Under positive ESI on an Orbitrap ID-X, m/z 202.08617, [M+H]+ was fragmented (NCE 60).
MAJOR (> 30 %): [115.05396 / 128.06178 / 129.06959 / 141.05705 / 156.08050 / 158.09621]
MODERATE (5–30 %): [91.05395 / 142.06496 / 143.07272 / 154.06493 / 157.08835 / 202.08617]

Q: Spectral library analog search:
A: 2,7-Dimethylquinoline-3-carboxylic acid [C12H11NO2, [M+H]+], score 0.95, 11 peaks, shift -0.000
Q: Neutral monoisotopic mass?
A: 201.0790
Q: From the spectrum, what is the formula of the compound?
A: C12H11NO2
Q: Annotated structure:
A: c12cc(C)ccc1nc(C)c(C(=O)O)c2
